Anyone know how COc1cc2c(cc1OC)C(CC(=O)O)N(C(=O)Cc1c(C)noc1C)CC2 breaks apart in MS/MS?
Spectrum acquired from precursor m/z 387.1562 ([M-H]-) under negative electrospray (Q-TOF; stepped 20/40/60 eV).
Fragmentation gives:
250.109, 100
147.045, 34
162.068, 27
387.157, 13
343.168, 6
177.092, 6
146.037, 2
Ion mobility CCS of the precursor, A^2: 193.9
